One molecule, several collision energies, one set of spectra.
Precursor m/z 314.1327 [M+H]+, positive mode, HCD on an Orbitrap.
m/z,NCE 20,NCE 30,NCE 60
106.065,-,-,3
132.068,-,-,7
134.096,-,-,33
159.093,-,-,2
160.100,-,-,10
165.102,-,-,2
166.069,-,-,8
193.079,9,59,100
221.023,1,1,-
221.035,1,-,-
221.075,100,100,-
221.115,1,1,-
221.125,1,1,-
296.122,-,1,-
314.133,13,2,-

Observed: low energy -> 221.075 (C11H13N2OS+) base peak; high energy -> 193.079 (C10H13N2S+) base peak.
1. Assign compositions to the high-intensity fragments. 221.075 C11H13N2OS+; 193.079 C10H13N2S+
2. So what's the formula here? C17H19N3OS
3. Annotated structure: Cc1nc(SCC(=O)Nc2ccccc2)nc2c1CCCC2
